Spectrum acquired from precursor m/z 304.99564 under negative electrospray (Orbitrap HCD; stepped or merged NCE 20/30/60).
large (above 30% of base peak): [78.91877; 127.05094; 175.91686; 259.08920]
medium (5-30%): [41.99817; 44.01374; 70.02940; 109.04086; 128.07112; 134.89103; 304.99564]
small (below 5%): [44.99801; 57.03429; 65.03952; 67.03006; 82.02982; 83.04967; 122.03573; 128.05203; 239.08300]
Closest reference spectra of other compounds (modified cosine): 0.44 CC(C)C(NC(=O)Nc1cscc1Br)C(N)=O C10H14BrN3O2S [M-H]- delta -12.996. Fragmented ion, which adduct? [M-H]-. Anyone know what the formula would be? C10H15BrN2O2S. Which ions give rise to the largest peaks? 175.91686 C4H3BrNS-; 128.07112 C6H10NO2-; 83.04967 C5H7O-; 82.02982 C4H4NO-; 78.91877 Br-; 70.02940 C3H4NO-; 44.01374 CH2NO-; 41.99817 CNO-. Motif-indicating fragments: 78.91877 = bromide; 41.99817 = cyanate. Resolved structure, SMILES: Cc1nsc(Br)c1C(=O)NC(C)CC(C)O.
